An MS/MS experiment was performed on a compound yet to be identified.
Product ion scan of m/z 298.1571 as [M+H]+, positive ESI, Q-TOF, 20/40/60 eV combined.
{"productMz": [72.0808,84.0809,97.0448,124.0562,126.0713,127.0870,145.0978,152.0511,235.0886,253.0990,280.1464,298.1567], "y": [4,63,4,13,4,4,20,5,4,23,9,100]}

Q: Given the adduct [M+H]+, what is the neutral mass? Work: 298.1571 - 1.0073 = 297.1498 Da.
The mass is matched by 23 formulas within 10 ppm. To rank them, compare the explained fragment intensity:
C14H20FN3O3 +3.2 ppm, 97%
C8H21FN7O2P +6.7 ppm, 88%
C17H19N3O2 +7.1 ppm, 80%
C15H24NO3P +1.5 ppm, 68%
C9H21ClFN7O +6.1 ppm, 67%
On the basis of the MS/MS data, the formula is C14H20FN3O3 (+3.2 ppm; 6 rings and double bonds).
What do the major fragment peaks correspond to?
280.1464 C14H19FN3O2+, loss of water (H2O)
253.0990 C12H14FN2O3+, loss of dimethylamine or ethylamine (C2H7N)
235.0886 C12H12FN2O2+, loss of C2H9NO
152.0511 C8H7FNO+, loss of C6H14N2O2
145.0978 C6H13N2O2+, loss of C8H8FNO
124.0562 C7H7FN+, loss of C7H14N2O3
97.0448 C6H6F+, loss of C8H15N3O3
84.0809 C5H10N+, loss of C9H11FN2O3
72.0808 C4H10N+, loss of C10H11FN2O3
Compound: Cc1ccc(NC(=O)C(=O)NCC(O)CN(C)C)cc1F; Formula: C14H20FN3O3
